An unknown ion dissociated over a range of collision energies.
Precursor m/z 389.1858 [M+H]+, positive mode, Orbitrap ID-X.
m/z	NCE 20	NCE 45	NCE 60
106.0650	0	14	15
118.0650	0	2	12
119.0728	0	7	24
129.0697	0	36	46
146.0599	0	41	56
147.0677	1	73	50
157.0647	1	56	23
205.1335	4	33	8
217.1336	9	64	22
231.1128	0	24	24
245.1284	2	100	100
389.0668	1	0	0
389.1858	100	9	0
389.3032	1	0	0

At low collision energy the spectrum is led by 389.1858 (C24H25N2O3+); at high energy, 245.1284 (C14H17N2O2+) takes over.
Peak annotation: 245.1284 C14H17N2O2+; 231.1128 C13H15N2O2+; 217.1336 C13H17N2O+; 205.1335 C12H17N2O+; 157.0647 C11H9O+; 147.0677 C9H9NO+; 146.0599 C9H8NO+; 129.0697 C10H9+. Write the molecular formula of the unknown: C24H24N2O3. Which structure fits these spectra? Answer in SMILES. Cc1cc(NC(=O)COc2ccc3ccccc3c2)ccc1N1CCCCC1=O.
